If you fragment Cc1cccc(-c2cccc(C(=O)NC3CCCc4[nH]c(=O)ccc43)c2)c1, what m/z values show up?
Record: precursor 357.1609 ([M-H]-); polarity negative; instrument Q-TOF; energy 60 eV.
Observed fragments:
m_z = [131.0372, 144.0445, 146.0627]
I = [61, 100, 43]
Ion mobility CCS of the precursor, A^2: 201.0
